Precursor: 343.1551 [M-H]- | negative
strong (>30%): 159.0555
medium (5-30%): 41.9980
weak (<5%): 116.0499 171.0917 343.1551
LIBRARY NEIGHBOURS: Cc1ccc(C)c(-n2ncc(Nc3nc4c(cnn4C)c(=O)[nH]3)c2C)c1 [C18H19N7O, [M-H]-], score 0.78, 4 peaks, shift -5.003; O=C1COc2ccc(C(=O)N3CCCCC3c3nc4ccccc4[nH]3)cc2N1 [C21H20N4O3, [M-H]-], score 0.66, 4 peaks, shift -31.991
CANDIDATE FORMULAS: C12H28N2O7S (+1.9 ppm), C15H25ClN4O3 (+2.5 ppm), C21H28S2 (-2.5 ppm), C17H25FO6 (-3.3 ppm), C21H20N4O (-3.9 ppm); 26 CHNOPSFCl formulas within 5 ppm
FORMULA: C21H20N4O
FRAGMENTS: 41.9980 CNO-
DIAGNOSTIC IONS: 41.9980 = cyanate
GROUPS: amide; benzene ring; indole; pyrazole
NAME: N-{2-[4-(1-methyl-1H-pyrazol-5-yl)phenyl]ethyl}-1H-indole-2-carboxamide
SMILES: Cn1nccc1-c1ccc(CCNC(=O)c2cc3ccccc3[nH]2)cc1
INSTRUMENT: Orbitrap ID-X
COLLISION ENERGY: NCE 30%
